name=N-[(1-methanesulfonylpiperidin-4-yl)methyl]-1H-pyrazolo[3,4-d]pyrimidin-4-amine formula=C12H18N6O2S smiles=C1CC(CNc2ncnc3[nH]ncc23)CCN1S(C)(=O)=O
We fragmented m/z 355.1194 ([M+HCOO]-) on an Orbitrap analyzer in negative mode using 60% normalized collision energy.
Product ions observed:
44.998	96
78.985	43	CH3O2S-
92.025	60
93.996	114	CH4NO2S-
133.039	40	C5H3N5-
134.047	999	C5H4N5-
146.047	87	C6H4N5-
231.137	372	C11H15N6-
